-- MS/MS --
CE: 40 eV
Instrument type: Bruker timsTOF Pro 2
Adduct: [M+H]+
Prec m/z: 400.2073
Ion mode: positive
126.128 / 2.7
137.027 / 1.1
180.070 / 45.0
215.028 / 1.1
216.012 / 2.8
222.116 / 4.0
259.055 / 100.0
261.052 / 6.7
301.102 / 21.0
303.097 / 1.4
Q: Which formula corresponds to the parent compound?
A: C19H30FN3O3S
Q: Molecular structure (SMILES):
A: CC(C)N(CCN1CCCCCC1)C(=O)c1ccc(F)c(NS(C)(=O)=O)c1
